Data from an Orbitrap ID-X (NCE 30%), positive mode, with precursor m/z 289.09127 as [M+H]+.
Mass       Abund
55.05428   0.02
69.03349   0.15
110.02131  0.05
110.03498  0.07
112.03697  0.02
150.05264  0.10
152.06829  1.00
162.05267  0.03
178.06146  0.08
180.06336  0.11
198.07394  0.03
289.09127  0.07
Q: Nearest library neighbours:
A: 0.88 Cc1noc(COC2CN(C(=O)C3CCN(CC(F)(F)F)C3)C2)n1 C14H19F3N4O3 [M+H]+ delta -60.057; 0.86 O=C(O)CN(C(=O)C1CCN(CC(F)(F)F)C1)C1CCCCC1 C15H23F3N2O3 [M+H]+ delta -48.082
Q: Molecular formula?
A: C11H11F3N4O2
Q: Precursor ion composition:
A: C11H12F3N4O2+
Q: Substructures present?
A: tertiary amine; pyrrolidine; trifluoromethyl
Q: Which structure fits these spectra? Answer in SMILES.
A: FC(F)(F)CN1CCC(c2nc(-c3cocn3)no2)C1
